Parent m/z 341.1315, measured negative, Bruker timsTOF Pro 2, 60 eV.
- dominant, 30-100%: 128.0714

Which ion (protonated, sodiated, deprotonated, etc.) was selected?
[M-H]-
Deduce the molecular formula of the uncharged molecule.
C16H20F2N2O4
What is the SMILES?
O=C(O)C1CCCN(C(=O)NCCc2ccccc2OC(F)F)C1
